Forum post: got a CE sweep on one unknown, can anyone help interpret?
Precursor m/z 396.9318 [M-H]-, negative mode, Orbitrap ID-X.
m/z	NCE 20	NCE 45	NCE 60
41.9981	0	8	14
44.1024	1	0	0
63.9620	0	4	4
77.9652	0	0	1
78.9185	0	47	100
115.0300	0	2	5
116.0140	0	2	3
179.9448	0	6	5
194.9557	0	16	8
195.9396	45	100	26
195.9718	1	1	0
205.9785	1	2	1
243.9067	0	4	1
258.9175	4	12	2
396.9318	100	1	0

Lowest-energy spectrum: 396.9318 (C14H10BrN2O3S2-) on top. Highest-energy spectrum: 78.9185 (Br-) on top.
1. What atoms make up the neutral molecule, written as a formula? C14H11BrN2O3S2
2. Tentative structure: Cc1sccc1CC(=O)NS(=O)(=O)c1cc(Br)cc(C#N)c1
